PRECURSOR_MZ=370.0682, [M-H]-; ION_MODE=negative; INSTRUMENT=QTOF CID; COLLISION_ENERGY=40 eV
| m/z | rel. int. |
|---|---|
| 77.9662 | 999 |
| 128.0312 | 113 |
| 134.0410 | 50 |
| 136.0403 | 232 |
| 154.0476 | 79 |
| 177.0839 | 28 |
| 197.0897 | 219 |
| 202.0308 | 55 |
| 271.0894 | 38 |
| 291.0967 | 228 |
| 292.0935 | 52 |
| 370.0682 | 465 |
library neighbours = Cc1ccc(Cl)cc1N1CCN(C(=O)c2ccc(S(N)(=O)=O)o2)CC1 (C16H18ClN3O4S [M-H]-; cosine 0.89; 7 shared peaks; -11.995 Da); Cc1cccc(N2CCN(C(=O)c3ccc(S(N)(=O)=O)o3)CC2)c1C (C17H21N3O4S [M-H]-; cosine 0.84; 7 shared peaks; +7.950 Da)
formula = C15H15F2N3O4S
smiles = NS(=O)(=O)c1ccc(C(=O)N2CCN(c3cc(F)ccc3F)CC2)o1
